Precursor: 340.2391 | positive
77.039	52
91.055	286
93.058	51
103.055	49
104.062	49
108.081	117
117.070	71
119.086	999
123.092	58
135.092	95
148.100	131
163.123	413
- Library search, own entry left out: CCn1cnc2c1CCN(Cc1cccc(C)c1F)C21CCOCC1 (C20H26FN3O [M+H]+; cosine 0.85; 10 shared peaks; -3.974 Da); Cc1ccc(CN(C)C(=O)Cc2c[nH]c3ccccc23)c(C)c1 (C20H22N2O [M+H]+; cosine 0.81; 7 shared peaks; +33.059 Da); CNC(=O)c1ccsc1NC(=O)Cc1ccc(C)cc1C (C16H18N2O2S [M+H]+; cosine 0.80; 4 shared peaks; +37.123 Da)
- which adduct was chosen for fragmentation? [M+H]+
- Possible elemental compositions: C18H30FN3O2 (-1.1 ppm), C13H31ClFN7 (+1.4 ppm), C21H29N3O (+2.2 ppm); 17 CHNOPSFCl formulas within 10 ppm
- Assigned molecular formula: C21H29N3O
- Diagnostic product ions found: 91.055 = benzyl/tropylium; 77.039 = phenyl
- Canonical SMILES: C(C)n1cnc2c1CCN(Cc1cc(C)ccc1C)C21CCOCC1
- Name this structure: 5-[(2,5-dimethylphenyl)methyl]-1-ethyl-1,5,6,7-tetrahydrospiro[imidazo[4,5-c]pyridine-4,4'-oxane]
- Which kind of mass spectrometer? Bruker timsTOF Pro 2
- Collision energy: 60 eV
- Collision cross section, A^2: 184.8
